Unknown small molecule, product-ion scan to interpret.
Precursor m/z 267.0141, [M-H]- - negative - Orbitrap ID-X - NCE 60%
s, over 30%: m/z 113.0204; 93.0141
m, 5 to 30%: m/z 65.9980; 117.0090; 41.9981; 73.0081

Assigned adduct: [M-H]-. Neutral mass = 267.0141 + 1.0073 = 268.0214 Da.
Within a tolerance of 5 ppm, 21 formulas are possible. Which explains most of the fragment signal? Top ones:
C11H7F2N2O2P +0.2 ppm, 100%
C12H7ClF2N2O -0.4 ppm, 100%
C10H3F3N4O2 +2.1 ppm, 100%
C7H4F4N4O3 -2.2 ppm, 100%
C8H8F3N2O3P -4.1 ppm, 100%
Both C12H7ClF2N2O and C10H3F3N4O2 annotate the same product ions, yet the formula is C12H7ClF2N2O (-0.4 ppm, RDBE 9).
Which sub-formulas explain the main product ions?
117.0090 C6HN2O-, loss of C6H5ClF2
113.0204 C6H3F2-, loss of C6H3ClN2O
93.0141 C6H2F-, loss of C6H4ClFN2O
73.0081 C6H-, loss of C6H5ClF2N2O
41.9981 CNO-, loss of C11H6ClF2N; cyanate
Bond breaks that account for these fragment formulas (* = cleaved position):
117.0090 *C(=O)Nc1ccc(*)nc1
113.0204 *c1ccc(F)c(F)c1
The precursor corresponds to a C12H7ClF2N2O species with structure O=C(Nc1ccc(Cl)nc1)c1ccc(F)c(F)c1.
